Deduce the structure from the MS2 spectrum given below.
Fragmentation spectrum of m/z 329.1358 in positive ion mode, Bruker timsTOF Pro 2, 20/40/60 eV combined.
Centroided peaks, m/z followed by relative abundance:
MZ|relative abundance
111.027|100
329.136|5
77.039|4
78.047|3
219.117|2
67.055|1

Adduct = [M+H]+
Neutral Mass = 328.1279
Precursor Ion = C15H25N2O2S2+
Fragments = 111.027 C6H7S+, 77.039 C6H5+
Formula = C15H24N2O2S2
Rdbe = 5
Smiles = Cc1ccc(CN2CCC(N3CCS(=O)(=O)CC3)CC2)s1
